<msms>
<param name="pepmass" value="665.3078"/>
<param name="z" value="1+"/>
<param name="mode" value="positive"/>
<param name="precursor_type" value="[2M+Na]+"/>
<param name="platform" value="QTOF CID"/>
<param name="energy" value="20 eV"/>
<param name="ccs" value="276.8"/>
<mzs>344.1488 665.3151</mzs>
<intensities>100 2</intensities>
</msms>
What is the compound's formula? C18H19N5O. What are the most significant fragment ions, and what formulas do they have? 344.1488 C18H19N5NaO+. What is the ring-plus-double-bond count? 12.
